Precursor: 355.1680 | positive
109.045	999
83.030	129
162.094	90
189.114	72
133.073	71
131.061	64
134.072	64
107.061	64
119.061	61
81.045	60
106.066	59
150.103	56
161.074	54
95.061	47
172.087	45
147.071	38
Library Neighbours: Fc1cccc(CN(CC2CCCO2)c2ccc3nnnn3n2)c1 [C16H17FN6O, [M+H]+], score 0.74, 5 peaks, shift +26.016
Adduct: [M+H]+
Formula: C18H19FN6O
Fragments: 109.045 C7H6F+; 95.061 C5H7N2+; 81.045 C4H5N2+
Rdbe: 12
Groups: amide, benzene ring, piperidine, pyrazole, aryl fluoride
Smiles: O=C(c1cn(Cc2cccc(F)c2)nn1)N1CCCC(c2ccn[nH]2)C1
Instrument: Bruker timsTOF Pro 2
Collision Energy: 60 eV
Ccs: 187.6
